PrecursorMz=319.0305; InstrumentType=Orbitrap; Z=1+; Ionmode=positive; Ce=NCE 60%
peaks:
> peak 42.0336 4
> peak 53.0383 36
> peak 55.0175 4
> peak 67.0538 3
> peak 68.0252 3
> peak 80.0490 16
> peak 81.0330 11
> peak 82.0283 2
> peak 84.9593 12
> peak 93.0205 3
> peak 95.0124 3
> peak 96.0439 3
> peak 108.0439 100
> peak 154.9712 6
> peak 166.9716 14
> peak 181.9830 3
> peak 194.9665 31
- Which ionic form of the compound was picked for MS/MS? [M+H]+
- Which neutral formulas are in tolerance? C8H10F4N4OS2 (0.0 ppm), C15H11ClN2O2S (+0.8 ppm), C13H4F6N2O (+1.4 ppm), C10H12Cl2N6S (+3.5 ppm), C9H6N10S2 (+4.4 ppm); 50 CHNOPSFCl formulas within 5 ppm
- Suggest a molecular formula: C15H11ClN2O2S
- What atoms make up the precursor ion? C15H12ClN2O2S+
- Annotate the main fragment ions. 194.9665 C9H4ClOS+, 166.9716 C8H4ClS+, 108.0439 C6H6NO+, 96.0439 C5H6NO+, 80.0490 C5H6N+, 68.0252 C4H4O+, 42.0336 C2H4N+
- SMILES: c1(Cl)c(C(=O)NN=C(C)c2ccco2)sc2ccccc12
